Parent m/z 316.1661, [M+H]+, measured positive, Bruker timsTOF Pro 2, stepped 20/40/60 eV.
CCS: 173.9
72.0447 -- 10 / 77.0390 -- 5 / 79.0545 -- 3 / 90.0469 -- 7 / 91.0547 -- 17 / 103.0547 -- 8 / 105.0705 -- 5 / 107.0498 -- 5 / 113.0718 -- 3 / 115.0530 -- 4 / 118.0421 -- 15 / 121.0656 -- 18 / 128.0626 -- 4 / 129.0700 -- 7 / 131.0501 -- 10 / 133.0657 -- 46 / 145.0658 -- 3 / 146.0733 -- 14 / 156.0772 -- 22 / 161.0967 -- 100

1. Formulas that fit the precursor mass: C17H21N3O3 (+1.7 ppm), C16H26ClNO3 (-4.1 ppm), C11H22N7O2P (+5.0 ppm), C12H21F4N3O2 (+5.8 ppm), C9H26ClN7OS (-6.3 ppm); 34 CHNOPSFCl formulas within 10 ppm
2. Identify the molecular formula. C17H21N3O3
3. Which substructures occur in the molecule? methoxy; urea; benzene ring
4. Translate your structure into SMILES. COc1cccc(C2(NC(=O)Nc3c(C)noc3C)CCC2)c1
5. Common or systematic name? 1-(3,5-dimethyl-1,2-oxazol-4-yl)-3-[1-(3-methoxyphenyl)cyclobutyl]urea
